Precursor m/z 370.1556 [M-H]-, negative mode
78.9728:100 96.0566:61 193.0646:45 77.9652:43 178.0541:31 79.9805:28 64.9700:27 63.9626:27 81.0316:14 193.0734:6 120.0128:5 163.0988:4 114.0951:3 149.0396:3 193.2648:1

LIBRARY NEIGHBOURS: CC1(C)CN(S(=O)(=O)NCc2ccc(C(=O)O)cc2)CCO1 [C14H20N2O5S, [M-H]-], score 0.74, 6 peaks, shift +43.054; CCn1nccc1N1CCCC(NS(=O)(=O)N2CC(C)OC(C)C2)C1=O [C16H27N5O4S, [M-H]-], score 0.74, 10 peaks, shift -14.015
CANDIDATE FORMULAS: C15H25N5O4S (+0.4 ppm), C12H23F2N5O6 (+3.3 ppm), C19H17N9 (+5.9 ppm); 69 CHNOPSFCl formulas within 10 ppm
FORMULA: C15H25N5O4S
PRECURSOR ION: C15H24N5O4S-
SMILES: CC1CN(S(=O)(=O)NC2CCCN(c3ccnn3C)C2=O)CC(C)O1
INSTRUMENT: Bruker timsTOF Pro 2
COLLISION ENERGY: 60 eV
CCS: 186.9
